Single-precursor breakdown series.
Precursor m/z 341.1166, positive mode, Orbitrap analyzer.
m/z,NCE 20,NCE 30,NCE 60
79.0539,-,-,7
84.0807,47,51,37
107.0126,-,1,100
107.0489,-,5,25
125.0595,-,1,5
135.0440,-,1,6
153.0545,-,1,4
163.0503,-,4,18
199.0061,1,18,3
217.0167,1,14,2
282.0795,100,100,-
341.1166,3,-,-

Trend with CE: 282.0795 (C13H16NO4S+) dominant early, 107.0126 (C6H3O2+) dominant late.
ADDUCT: [M+H]+
FRAGMENTS: 282.0795 C13H16NO4S+; 199.0061 C8H7O4S+; 107.0489 C7H7O+; 107.0126 C6H3O2+; 84.0807 C5H10N+
FORMULA: C15H20N2O5S
SMILES: CNC(=O)C1CCCCN1S(=O)(=O)c1cccc2c1OCCO2
